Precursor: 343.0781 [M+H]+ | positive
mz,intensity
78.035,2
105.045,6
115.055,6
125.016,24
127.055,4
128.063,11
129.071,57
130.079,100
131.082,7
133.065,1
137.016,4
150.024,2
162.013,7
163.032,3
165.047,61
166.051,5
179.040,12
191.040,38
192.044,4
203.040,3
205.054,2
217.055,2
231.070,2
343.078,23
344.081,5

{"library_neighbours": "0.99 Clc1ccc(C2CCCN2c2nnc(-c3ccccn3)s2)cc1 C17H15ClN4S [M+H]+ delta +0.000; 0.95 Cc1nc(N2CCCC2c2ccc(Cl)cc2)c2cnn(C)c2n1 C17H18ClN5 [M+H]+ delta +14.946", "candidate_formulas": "C11H14ClF3N4O3 (+0.5 ppm), C17H15ClN4S (+0.7 ppm), C15H17ClFN2O2P (+2.3 ppm); 111 CHNOPSFCl formulas within 10 ppm", "formula": "C17H15ClN4S", "smiles": "c1(N2CCCC2c2cccc(Cl)c2)nnc(-c2ccccn2)s1", "instrument": "Bruker timsTOF Pro 2", "collision_energy": "40 eV", "ccs": "177.6"}
